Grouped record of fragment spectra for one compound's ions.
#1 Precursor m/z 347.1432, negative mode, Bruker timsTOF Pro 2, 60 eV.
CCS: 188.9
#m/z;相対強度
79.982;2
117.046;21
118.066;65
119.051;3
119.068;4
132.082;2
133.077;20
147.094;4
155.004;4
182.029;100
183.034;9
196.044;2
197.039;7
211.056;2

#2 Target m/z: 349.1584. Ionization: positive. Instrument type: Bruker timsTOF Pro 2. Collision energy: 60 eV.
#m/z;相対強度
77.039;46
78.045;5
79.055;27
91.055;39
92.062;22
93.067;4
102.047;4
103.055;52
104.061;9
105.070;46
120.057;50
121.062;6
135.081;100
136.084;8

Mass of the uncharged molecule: 348.1505 from 347.1432 as [M-H]-, 348.1511 from 349.1584 as [M+H]+.
Question: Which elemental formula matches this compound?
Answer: C18H24N2O3S
Question: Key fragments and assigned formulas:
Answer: from the [M+H]+ precursor, 135.081 C9H11O+; 120.057 C8H8O+; 105.070 C8H9+; 103.055 C8H7+; 77.039 C6H5+
Question: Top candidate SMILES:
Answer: COc1cc(CN(C)C(C)c2ccc(S(N)(=O)=O)cc2)ccc1C
